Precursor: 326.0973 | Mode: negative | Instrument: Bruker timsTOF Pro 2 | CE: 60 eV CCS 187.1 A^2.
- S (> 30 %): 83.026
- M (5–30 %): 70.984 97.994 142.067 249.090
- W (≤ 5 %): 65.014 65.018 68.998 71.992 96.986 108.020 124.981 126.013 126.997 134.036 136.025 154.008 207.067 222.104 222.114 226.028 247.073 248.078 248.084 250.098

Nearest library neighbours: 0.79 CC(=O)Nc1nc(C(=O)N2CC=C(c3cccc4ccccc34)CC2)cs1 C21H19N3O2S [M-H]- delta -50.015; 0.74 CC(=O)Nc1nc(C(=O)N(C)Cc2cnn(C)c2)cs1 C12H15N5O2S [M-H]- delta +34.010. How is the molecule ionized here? [M-H]-. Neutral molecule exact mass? 327.1041. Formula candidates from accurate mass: C13H20ClF2NO4 (-1.0 ppm), C17H17N3O2S (+1.3 ppm), C9H21N5O4S2 (+3.3 ppm), C14H19Cl2N5 (+8.6 ppm); 56 CHNOPSFCl formulas within 10 ppm. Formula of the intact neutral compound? C17H17N3O2S. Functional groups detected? amide, benzene ring, thiazole. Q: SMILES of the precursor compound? C1CC(c2ccccc2)=CCN1C(=O)c1csc(NC(C)=O)n1.
